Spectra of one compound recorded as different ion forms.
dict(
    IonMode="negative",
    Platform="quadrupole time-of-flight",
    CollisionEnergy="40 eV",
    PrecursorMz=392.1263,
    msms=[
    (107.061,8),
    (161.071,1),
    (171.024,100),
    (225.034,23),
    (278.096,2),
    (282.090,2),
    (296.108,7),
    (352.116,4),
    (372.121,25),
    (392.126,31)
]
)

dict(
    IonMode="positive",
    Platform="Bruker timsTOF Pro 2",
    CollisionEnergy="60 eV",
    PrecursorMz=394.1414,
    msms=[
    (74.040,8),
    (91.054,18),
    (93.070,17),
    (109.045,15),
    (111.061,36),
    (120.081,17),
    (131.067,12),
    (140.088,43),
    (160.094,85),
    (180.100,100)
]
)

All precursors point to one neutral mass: 393.1336 from 392.1263 as [M-H]-, 393.1341 from 394.1414 as [M+H]+.
Molecular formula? C16H22F3N3O3S
Base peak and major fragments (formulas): from the [M+H]+ precursor, 180.100 C8H13F3N+, 160.094 C8H12F2N+, 120.081 C8H10N+, 111.061 C7H8F+, 91.054 C7H7+
Which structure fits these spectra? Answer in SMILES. CC1(C)C(C(F)(F)F)CCN1CCC(=O)Nc1cccc(S(N)(=O)=O)c1
